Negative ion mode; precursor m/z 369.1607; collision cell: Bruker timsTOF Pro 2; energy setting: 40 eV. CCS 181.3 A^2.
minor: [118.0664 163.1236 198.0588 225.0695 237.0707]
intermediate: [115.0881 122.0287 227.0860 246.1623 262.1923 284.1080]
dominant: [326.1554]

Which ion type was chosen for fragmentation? [M-H]-. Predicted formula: C16H26N4O4S. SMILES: CCCC(NC(N)=O)C(=O)NCc1cccc(S(=O)(=O)NC(C)C)c1.
